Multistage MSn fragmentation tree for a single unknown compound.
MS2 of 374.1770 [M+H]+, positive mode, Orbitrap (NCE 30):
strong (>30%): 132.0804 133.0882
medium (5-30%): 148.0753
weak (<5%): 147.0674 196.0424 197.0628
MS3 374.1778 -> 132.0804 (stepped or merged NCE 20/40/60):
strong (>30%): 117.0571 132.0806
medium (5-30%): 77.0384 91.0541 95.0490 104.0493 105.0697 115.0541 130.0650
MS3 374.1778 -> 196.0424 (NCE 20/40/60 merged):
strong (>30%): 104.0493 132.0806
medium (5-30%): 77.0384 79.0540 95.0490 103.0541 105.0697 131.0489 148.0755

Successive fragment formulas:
C21H28NO3S+ -(C12H18O3S)-> C9H10N+
C21H28NO3S+ -(C12H18O)-> C9H10NO2S+
Empirical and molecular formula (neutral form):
C21H27NO3S
Structure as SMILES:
CCOc1cc(C)c(C(C)C)cc1S(=O)(=O)N1CCCc2ccccc21
